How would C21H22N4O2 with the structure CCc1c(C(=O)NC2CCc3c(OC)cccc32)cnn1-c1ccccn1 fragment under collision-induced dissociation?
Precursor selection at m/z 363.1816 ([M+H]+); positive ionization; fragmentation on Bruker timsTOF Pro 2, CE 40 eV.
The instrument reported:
78.033	3
91.054	19
107.050	4
115.055	5
117.067	11
119.085	4
132.057	4
133.076	7
146.071	3
147.081	100
172.087	3
174.103	28
200.082	27
217.109	30
